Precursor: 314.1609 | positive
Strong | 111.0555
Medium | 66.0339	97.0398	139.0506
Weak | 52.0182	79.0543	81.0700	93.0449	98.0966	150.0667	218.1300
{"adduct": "[M+H]+", "candidate_formulas": "C12H24FNO7 (-0.2 ppm), C16H19N5O2 (-0.8 ppm), C11H20ClN9 (+1.9 ppm), C10H25Cl2N7 (-3.9 ppm); 13 CHNOPSFCl formulas within 5 ppm", "formula": "C16H19N5O2", "precursor_ion": "C16H20N5O2+", "fragments": "111.0555 C5H7N2O+, 97.0398 C4H5N2O+, 66.0339 C4H4N+", "smiles": "Cc1cnc(C(=O)N2CCC(COc3ncccn3)CC2)cn1", "instrument": "Orbitrap ID-X", "collision_energy": "NCE 60"}
